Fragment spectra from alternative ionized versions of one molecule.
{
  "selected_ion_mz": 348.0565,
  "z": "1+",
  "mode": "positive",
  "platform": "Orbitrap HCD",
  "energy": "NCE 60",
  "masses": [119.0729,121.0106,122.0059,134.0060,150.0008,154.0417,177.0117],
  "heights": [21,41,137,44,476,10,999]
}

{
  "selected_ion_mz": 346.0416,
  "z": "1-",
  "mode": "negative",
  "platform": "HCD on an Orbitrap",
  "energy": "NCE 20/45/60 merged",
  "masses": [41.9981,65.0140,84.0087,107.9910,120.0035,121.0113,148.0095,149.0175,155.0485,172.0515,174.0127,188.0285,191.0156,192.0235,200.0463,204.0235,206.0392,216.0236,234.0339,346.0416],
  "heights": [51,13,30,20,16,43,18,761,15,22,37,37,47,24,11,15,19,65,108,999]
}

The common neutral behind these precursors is 347.0492 from 348.0565 as [M+H]+; 347.0489 from 346.0416 as [M-H]-.
Molecular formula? C16H14ClN3O2S. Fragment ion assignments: from the [M+H]+ precursor, 177.0117 C8H5N2OS+, 134.0060 C7H4NS+. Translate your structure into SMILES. c1ccc(C(O)CNC(=O)c2cn[nH]c2-c2ccsc2)cc1Cl.
